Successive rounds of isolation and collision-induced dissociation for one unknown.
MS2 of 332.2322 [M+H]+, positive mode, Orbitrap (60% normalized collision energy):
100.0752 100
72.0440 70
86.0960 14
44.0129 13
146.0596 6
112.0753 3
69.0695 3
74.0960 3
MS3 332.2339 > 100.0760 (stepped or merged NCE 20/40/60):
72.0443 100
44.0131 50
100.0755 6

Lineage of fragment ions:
C19H30N3O2+ -(C14H20N2O)-> C5H10NO+
Anyone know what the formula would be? C19H29N3O2. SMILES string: CCN(CC)C(=O)NC(Cc1ccccc1)C(=O)N1CCCCC1.
